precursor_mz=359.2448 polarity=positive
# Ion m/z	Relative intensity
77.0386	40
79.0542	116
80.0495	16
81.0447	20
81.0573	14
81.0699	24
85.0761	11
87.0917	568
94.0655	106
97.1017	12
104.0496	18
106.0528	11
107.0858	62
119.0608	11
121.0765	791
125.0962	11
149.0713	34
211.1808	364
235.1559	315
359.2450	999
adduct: [M+H]+
neutral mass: 358.2369
candidate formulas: C11H32FN8O2P (+1.5 ppm), C20H30N4O2 (+1.8 ppm), C18H35N2O3P (-2.8 ppm), C14H32F2N4O4 (-4.6 ppm); 25 CHNOPSFCl formulas within 10 ppm
formula: C20H30N4O2
rdbe: 8
smiles: O=C(CCC1CCCC1)N1CCN(C(=O)C2CCc3cn[nH]c3C2)CC1
instrument: Bruker timsTOF Pro 2
collision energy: stepped 20/40/60 eV
ccs: 184.9
